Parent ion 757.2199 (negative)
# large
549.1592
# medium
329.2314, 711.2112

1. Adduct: [M+HCOO]-
2. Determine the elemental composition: C32H40O18
3. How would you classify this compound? Phenylpropanoids and polyketides > Flavonoids > Flavonoid glycosides
4. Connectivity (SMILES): C1(O)(CO)COC(OC2C(Oc3ccc(C4CC(=O)c5ccc(OC6OC(CO)C(O)C(O)C6O)cc5O4)cc3)OC(CO)C(O)C2O)C1O
5. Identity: Glucoquiritin apioside
6. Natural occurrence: Glycyrrhiza uralensis, Glycyrrhiza inflata
7. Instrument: Orbitrap ID-X
8. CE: 15% (normalized)
